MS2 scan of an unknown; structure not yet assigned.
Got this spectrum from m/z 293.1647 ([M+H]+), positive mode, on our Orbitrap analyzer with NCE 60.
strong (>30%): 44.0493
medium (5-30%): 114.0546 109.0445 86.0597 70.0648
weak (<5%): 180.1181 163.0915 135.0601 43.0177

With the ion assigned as [M+H]+, the free molecule has mass 293.1647 - 1.0073 = 292.1574.
8 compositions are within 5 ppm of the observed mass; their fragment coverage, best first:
C16H21FN2O2 -4.4 ppm, 100%
C9H18F2N8O +0.9 ppm, 91%
C11H24N4O3S +1.8 ppm, 87%
C19H20N2O -0.5 ppm, 83%
C12H17FN8 +4.8 ppm, 82%
Under C16H21FN2O2, m/z 114.0546 reads as C5H8NO2+; under C9H18F2N8O it has no valid formula.
In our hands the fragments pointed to C16H21FN2O2: -4.4 ppm, RDBE 7.
What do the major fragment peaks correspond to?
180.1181 C11H15FN+, loss of C5H7NO2
135.0601 C9H8F+, loss of C7H14N2O2
114.0546 C5H8NO2+, loss of C11H14FN
109.0445 C7H6F+, loss of C9H16N2O2; fluorobenzyl
86.0597 C4H8NO+, loss of C12H14FNO
70.0648 C4H8N+, loss of C12H14FNO2; pyrrolinium (proline/pyrrolidine immonium)
44.0493 C2H6N+, loss of C14H16FNO2
43.0177 C2H3O+, loss of C14H19FN2O
Substructure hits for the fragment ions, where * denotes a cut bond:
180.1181 *N1CCCC1Cc1cccc(F)c1
135.0601 *CC(*)Cc1cccc(F)c1
114.0546 *C(=O)CN(C)C(C)=O
109.0445 *Cc1cccc(F)c1
We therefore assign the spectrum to CC(=O)N(C)CC(=O)N1CCCC1Cc1cccc(F)c1, a compound of formula C16H21FN2O2.
Similar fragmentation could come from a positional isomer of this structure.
